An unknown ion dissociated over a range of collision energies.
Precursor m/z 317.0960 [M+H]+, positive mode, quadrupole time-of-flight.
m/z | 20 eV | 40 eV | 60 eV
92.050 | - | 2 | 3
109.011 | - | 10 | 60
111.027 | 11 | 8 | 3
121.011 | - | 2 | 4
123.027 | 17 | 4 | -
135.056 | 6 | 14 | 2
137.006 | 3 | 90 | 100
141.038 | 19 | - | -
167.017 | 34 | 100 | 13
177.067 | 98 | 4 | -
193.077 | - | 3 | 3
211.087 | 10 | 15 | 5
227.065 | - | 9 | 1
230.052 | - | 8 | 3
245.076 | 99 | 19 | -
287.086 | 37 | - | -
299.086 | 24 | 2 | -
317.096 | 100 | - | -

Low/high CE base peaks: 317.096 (C16H17N2O3S+) / 137.006 (C7H5OS+).
Predicted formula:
C16H16N2O3S
Report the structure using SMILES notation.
c1c(NC(C)=O)cccc1NC(=O)c1cc2c(s1)CCOC2
